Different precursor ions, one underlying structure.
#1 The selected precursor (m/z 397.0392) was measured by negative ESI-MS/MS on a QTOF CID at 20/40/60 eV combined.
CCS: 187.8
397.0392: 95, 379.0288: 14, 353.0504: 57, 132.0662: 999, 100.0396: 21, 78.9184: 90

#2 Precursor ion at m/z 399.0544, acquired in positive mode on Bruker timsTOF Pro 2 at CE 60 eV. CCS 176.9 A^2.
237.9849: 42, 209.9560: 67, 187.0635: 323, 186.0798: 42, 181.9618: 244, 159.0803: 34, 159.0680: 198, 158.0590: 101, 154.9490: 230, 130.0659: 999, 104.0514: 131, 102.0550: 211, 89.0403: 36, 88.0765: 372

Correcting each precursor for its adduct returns 398.0465 from 397.0392 as [M-H]-; 398.0471 from 399.0544 as [M+H]+.
{"formula": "C16H19BrN2O5", "fragments": "from the [M-H]- precursor, 353.0504 C15H18BrN2O3-, 132.0662 C5H10NO3-, 78.9184 Br-", "smiles": "COCCN(CC(=O)O)C(=O)C1CCN(c2ccccc2Br)C1=O", "name": "2-{1-[1-(2-bromophenyl)-2-oxopyrrolidin-3-yl]-N-(2-methoxyethyl)formamido}acetic acid"}
